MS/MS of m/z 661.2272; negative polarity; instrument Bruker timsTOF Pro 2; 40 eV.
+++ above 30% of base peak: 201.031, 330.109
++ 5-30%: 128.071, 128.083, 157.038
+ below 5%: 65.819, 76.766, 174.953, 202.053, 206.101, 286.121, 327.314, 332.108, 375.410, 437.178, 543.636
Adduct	[2M-H]-
Neutral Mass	331.1168
Formula	C16H17N3O5
Rdbe	10
Smiles	CC1(C(=O)O)CCN(C(=O)Cn2c(=O)[nH]c3ccccc3c2=O)C1
